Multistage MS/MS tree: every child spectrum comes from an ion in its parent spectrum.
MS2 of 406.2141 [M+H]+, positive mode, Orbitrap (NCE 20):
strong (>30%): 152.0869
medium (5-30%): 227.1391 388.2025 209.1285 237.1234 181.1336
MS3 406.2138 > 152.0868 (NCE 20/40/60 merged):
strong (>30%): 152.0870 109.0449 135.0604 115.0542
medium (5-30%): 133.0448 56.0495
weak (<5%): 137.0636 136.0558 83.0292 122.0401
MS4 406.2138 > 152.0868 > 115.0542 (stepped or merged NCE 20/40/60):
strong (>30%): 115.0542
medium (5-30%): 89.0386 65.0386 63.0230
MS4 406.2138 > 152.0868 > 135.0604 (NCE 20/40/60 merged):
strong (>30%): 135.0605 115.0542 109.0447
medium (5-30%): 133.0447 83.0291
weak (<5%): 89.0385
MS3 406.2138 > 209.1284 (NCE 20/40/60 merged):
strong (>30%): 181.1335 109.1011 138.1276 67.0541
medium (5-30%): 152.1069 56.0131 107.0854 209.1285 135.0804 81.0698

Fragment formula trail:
C21H29FN3O4+ -(C12H18N2O4)-> C9H11FN+ -(FH4N)-> C9H7+
C21H29FN3O4+ -(C12H18N2O4)-> C9H11FN+ -(H3N)-> C9H8F+
C21H29FN3O4+ -(C10H12FNO2)-> C11H17N2O2+
Question: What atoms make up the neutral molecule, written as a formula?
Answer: C21H28FN3O4
Question: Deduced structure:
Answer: CC1CC(C)CC2(C1)NC(=O)N(CC(=O)NC(C)C(O)c1ccc(F)cc1)C2=O
